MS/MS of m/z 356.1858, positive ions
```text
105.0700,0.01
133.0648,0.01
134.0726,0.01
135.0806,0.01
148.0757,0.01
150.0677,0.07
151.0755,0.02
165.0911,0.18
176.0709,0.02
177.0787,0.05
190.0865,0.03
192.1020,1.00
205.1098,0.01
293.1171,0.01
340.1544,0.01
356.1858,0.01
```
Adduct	[M+H]+
Formula	C21H25NO4
Fragments	192.1020 C11H14NO2+; 177.0787 C10H11NO2+; 165.0911 C10H13O2+; 150.0677 C9H10O2+
Rdbe	10
Class	Alkaloids and derivatives / Protoberberine alkaloids and derivatives
Smiles	COc1cc2c(cc1OC)C1Cc3ccc(OC)c(OC)c3CN1CC2
Name	Rotundine
Instrument	Orbitrap ID-X
Collision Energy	NCE 45%
